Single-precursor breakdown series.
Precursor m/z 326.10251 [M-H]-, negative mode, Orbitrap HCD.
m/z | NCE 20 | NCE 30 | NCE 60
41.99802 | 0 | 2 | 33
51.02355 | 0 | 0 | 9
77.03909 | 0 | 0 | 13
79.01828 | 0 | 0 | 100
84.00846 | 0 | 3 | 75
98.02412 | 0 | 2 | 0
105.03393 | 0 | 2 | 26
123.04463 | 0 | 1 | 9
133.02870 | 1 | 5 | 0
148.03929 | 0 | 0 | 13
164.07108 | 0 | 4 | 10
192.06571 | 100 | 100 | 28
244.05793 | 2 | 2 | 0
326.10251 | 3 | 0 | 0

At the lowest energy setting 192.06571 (C10H10NO3-) is the base peak; at the highest, 79.01828 (C5H3O-) is.
fragments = 192.06571 C10H10NO3-; 148.03929 C8H6NO2-; 105.03393 C7H5O-; 84.00846 C3H2NO2-; 79.01828 C5H3O-; 77.03909 C6H5-; 41.99802 CNO-
formula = C18H17NO5
smiles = COc1cccc(C(=O)NCC(O)c2ccc(-c3ccco3)o2)c1
